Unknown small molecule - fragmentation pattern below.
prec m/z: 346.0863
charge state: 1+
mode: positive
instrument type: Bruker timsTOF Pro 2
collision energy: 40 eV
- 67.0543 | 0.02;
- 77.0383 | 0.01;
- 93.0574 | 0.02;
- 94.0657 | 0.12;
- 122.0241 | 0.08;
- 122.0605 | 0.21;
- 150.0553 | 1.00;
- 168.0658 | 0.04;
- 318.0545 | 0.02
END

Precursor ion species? [M+H]+
Looking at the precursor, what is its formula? C16H16N3O4S+
Interpret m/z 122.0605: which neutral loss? C9H8N2O3S
Which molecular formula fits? C16H15N3O4S
Output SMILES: CS(=O)(=O)c1ccc(-c2noc(-c3coc(C4CCC4)n3)n2)cc1
